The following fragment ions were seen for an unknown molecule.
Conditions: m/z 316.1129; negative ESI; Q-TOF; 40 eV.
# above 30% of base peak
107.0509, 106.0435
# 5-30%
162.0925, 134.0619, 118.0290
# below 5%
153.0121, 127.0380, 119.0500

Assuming [M-H]-, what neutral mass results? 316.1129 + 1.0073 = 317.1202 Da.
Taking C16H19N3O2S from the 47 candidates at 10 ppm (+1.2 ppm error, RDBE 9).
Going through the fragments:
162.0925 C10H12NO-, loss of C6H6N2OS
153.0121 C6H5N2OS-, loss of C10H13NO
134.0619 C8H8NO-, loss of C8H10N2OS
118.0290 C7H4NO-, loss of C9H14N2OS
107.0509 C7H7O-, loss of C9H11N3OS
Final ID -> Cc1nc(CNC(=O)N(Cc2cccc(O)c2)C2CC2)cs1 | C16H19N3O2S
